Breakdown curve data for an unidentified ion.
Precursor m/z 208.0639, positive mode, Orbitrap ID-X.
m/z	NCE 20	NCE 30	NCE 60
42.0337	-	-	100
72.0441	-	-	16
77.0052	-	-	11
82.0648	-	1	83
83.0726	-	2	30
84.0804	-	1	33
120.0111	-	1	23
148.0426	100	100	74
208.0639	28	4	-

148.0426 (C5H10NO2S+) dominates at low energy and 42.0337 (C2H4N+) at high energy.
{"adduct": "[M+H]+", "formula": "C7H13NO4S", "smiles": "CN1CCS(=O)(=O)CC1CC(=O)O"}
